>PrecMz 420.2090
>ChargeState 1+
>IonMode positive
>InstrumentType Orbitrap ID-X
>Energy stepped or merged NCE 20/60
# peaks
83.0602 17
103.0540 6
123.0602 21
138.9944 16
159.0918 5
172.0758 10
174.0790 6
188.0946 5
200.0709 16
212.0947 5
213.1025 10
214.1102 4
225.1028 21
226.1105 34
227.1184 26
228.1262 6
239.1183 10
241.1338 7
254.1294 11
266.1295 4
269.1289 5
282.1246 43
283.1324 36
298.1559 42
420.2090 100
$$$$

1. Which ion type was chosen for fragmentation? [M+H]+
2. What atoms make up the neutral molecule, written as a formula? C25H26FN3O2
3. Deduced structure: COc1cc(C=C2CCCN(C(C)c3ccc(F)cc3)C2=O)ccc1-n1cnc(C)c1
